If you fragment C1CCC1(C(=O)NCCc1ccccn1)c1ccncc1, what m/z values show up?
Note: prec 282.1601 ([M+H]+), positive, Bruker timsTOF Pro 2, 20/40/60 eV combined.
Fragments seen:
106.0655 999
282.1604 751
130.0656 589
149.0715 312
117.0578 302
132.0812 228
78.0339 128
134.0968 78
Ion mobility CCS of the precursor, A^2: 169.0
